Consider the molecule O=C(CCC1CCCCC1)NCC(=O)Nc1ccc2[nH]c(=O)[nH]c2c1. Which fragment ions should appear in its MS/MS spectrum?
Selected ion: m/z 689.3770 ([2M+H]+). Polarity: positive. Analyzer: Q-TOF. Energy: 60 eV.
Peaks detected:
-----
121.1018[46] "C9H13+"
139.1127[61] "C9H15O+"
150.0671[100] "C7H8N3O+"
168.1403[63]
196.1327[29] "C11H18NO2+"
207.0891[29] "C9H11N4O2+"
-----
CCS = 256.3
